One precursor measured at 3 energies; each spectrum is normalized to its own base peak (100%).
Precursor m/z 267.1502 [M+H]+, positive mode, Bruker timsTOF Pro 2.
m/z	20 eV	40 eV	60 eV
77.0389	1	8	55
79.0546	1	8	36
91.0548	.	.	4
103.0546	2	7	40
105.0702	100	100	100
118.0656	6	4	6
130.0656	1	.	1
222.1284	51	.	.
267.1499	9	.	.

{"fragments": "222.1284 C16H16N+, 105.0702 C8H9+, 103.0546 C8H7+, 79.0546 C6H7+, 77.0389 C6H5+", "formula": "C17H18N2O", "smiles": "Cc1ccccc1CN1c2ccccc2CC1C(N)=O"}
